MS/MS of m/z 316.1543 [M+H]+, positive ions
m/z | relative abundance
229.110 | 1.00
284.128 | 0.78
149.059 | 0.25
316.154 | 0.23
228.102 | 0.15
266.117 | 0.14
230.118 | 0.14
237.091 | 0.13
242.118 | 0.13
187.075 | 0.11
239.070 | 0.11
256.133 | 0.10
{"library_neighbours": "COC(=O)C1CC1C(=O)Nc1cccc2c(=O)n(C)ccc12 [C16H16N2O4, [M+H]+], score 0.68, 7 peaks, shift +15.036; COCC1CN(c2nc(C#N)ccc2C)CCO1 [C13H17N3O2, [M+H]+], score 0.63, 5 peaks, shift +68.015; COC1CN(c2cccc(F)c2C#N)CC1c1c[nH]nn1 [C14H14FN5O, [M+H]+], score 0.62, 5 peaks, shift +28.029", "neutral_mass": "315.1471", "formula": "C18H21NO4", "fragments": "284.128 C17H18NO3+; 266.117 C17H16NO2+; 229.110 C14H15NO2+; 228.102 C14H14NO2+; 149.059 C9H9O2+", "neutral_losses": "CH4O (methanol) to 284.128", "groups": "alcohol, methoxy, tertiary amine, benzene ring, pyrrolidine", "name": "Cephalotaxine", "smiles": "COC1=CC23CCCN2CCc2cc4c(cc2C3C1O)OCO4", "instrument": "Orbitrap ID-X", "collision_energy": "NCE 45%"}
